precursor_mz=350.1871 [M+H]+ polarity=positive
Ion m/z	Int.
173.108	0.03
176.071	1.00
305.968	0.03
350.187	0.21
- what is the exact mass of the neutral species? 349.1790
- Chemical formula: C21H23N3O2
- Give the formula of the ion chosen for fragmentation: C21H24N3O2+
- SMILES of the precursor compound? C1CC1N1CCN(C(=O)c2cccc(CNC(C)=O)c2)c2ccccc21
- Instrument: Bruker timsTOF Pro 2
- Which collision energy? 20 eV
- CCS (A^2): 177.6
